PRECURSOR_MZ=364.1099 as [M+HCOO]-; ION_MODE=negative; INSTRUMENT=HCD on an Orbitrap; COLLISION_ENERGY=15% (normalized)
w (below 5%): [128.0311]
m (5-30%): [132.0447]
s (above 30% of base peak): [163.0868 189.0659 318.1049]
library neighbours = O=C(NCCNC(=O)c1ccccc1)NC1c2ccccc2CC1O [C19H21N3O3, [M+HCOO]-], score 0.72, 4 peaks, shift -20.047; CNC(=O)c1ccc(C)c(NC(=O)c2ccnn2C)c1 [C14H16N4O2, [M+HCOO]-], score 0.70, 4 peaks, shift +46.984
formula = C16H15F2N3O2
smiles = CNC(=O)Cc1ccc(NC(=O)Nc2c(F)cccc2F)cc1
